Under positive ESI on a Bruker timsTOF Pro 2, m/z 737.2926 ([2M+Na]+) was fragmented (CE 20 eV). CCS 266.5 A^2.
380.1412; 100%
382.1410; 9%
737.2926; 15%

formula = C19H23N3O2S
